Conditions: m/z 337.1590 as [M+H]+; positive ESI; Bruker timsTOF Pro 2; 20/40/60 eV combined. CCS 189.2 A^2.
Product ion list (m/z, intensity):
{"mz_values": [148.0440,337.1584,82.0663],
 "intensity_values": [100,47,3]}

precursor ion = C17H25N2O3S+
fragments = 148.0440 C5H10NO2S+
formula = C17H24N2O3S
rdbe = 7
smiles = O=C(CN1CCS(=O)(=O)CC1)N1CCC(c2ccccc2)CC1
